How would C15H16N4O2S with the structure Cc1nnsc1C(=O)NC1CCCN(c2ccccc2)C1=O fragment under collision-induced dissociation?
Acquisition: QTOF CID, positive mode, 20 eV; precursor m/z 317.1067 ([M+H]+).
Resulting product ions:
**+++ (> 30 %)** 217.098 [C12H13N2O2+]
**++ (5–30 %)** 98.990, 146.097 [C10H12N+], 189.103 [C11H13N2O+], 191.118 [C11H15N2O+], 233.075, 255.112, 289.102
Collision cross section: 175.2
